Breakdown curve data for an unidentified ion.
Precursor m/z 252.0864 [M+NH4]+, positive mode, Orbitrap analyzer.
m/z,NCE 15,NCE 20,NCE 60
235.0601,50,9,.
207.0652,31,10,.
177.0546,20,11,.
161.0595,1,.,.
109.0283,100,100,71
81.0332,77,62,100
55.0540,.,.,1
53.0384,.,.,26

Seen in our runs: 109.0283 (C6H5O2+) tops the low-energy scan, 81.0332 (C5H5O+) tops the high-energy scan.
{"fragments": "235.0601 C12H11O5+, 207.0652 C11H11O4+, 177.0546 C10H9O3+, 109.0283 C6H5O2+, 81.0332 C5H5O+, 53.0384 C4H5+", "formula": "C12H10O5", "smiles": "O=Cc1ccc(COCc2ccc(C=O)o2)o1", "name": "Cirsiumaldehyde"}
